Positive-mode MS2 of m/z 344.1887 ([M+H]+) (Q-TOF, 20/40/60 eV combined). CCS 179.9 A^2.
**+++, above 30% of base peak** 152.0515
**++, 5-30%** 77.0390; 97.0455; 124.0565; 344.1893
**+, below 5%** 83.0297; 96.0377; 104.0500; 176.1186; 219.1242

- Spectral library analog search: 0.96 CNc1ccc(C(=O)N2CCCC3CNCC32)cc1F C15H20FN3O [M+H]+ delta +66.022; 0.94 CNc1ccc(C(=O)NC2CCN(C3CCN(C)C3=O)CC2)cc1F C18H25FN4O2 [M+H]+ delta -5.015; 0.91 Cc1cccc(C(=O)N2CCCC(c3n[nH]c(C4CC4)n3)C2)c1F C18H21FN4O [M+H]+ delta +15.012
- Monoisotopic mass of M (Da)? 343.1808
- Which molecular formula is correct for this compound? C18H22FN5O
- Structural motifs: amide, secondary amine, aniline nitrogen, benzene ring, piperidine, pyrazole, aryl fluoride
- Which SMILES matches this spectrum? CNc1ccc(C(=O)N2CCC(n3ncc4c3CNC4)CC2)cc1F
